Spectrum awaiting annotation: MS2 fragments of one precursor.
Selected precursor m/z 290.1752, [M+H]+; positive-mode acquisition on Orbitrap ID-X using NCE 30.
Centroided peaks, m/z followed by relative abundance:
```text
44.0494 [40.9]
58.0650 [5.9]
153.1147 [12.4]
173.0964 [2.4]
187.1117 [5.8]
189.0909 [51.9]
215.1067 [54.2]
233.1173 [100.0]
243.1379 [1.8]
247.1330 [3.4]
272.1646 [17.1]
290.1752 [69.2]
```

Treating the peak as [M+H]+ leaves a neutral of 290.1752 - 1.0073 = 289.1679 Da.
At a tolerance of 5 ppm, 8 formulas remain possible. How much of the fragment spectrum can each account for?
C17H23NO3 +0.4 ppm, 100%
C15H25F2NS +1.2 ppm, 51%
C7H21F2N7O3 +1.8 ppm, 99%
C11H24N5O2P +4.0 ppm, 59%
Candidate C17H23NO3 preferred (+0.4 ppm, RDBE 7); candidates such as C7H21F2N7O3 achieve the same coverage only with more heteroatom kinds.
Product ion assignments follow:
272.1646 C17H22NO2+, loss of water (H2O)
233.1173 C14H17O3+, loss of C3H7N
215.1067 C14H15O2+, loss of C3H9NO
189.0909 C12H13O2+, loss of C5H11NO
44.0494 C2H6N+, loss of C15H18O3
Predicted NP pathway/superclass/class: Alkaloids / Tyrosine alkaloids
Our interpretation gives Lycoramine (C17H23NO3): O1c2c(OC)ccc3c2C2(CCC(O)CC12)CCN(C)C3
